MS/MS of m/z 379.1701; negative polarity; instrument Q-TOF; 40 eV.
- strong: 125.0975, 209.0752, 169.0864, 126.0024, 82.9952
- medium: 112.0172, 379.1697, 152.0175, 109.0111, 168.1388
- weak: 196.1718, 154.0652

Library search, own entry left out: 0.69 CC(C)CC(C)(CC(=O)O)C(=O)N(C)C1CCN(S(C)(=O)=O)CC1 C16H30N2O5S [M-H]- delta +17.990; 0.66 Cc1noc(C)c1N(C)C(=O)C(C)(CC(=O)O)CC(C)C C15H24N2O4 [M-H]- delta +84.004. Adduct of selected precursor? [M-H]-. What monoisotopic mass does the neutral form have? 380.1770. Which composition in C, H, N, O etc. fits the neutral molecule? C19H28N2O4S. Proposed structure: CC(C)CC(C)(CC(=O)O)C(=O)N1CCCN(C(=O)c2ccsc2)CC1.
